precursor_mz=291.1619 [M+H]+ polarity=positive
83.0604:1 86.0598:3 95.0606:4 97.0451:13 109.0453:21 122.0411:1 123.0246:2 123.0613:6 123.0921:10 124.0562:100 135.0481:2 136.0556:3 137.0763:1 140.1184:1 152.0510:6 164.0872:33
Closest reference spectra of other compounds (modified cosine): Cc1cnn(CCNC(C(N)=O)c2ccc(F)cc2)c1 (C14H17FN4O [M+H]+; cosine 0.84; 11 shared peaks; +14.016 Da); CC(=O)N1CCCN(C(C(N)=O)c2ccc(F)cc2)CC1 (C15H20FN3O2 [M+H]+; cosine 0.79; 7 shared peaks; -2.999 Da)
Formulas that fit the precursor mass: C15H19FN4O (+1.2 ppm), C14H24ClFN2O (-5.2 ppm), C10H22N6O2S (+7.3 ppm); 17 CHNOPSFCl formulas within 10 ppm
Molecular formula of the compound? C15H19FN4O
For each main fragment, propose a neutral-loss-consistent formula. 164.0872 C10H11FN+; 124.0562 C7H7FN+; 123.0921 C7H11N2+; 109.0453 C7H6F+; 97.0451 C6H6F+
Functional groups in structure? amide; secondary amine; benzene ring; pyrazole; aryl fluoride
Predicted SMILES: Cc1cnn(CC(C)NC(C(N)=O)c2ccc(F)cc2)c1
MS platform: Bruker timsTOF Pro 2
Energy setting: 40 eV
CCS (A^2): 165.4
